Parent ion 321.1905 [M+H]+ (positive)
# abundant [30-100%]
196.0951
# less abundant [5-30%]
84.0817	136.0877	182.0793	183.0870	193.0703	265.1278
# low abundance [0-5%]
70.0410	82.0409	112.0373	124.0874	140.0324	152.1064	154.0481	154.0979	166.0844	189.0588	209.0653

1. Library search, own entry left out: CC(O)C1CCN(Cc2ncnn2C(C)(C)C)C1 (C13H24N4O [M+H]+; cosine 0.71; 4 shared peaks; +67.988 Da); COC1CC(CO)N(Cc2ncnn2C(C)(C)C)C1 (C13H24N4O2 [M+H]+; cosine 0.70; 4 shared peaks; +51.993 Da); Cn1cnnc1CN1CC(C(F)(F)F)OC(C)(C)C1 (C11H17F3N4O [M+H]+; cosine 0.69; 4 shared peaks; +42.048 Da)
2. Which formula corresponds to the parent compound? C14H23F3N4O
3. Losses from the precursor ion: C4H8 (butene) to 265.1278
4. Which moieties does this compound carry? tertiary amine, morpholine, trifluoromethyl
5. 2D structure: CC1(C)CN(Cc2ncnn2C(C)(C)C)CC(C(F)(F)F)O1
6. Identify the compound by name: 4-[(1-tert-butyl-1H-1,2,4-triazol-5-yl)methyl]-2,2-dimethyl-6-(trifluoromethyl)morpholine
7. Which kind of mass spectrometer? Bruker timsTOF Pro 2
8. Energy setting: 40 eV
9. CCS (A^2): 174.7
